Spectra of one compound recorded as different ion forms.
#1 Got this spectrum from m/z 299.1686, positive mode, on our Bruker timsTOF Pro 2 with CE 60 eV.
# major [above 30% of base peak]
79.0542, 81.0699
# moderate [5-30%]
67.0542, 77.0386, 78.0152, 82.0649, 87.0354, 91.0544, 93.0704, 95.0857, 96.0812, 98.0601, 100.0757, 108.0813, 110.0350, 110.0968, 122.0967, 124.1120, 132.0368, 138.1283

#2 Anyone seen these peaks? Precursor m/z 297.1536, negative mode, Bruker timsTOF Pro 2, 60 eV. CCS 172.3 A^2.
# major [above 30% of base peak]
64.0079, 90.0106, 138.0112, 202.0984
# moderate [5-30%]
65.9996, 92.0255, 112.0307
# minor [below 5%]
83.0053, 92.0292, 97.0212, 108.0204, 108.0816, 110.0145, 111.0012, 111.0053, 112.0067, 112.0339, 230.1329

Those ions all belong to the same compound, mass 298.1613 from 299.1686 as [M+H]+; 298.1609 from 297.1536 as [M-H]-.
Elemental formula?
C14H20F2N4O
Annotate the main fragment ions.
from the [M-H]- precursor, 202.0984 C11H12N3O-; 138.0112 C5HFN3O-; 112.0307 C4H3FN3-; 92.0255 C4H2N3-; 65.9996 C3NO-
Annotated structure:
CC1CCN(C(=O)Nc2cnn(C(F)F)c2)CC12CCC2
